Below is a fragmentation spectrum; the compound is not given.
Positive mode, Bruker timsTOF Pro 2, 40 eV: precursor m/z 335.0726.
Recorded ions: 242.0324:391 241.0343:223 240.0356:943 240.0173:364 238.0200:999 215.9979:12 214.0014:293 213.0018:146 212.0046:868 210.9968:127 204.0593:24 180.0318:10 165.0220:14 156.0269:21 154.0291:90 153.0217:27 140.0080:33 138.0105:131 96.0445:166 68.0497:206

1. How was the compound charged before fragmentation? [M+H]+
2. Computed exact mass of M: 334.0655
3. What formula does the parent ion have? C15H16ClN4OS+
4. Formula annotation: C15H15ClN4OS
5. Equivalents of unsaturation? 10
6. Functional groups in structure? thioether, benzene ring, aryl chloride
7. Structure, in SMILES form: CCn1c(SCc2conc2C)nnc1-c1cccc(Cl)c1
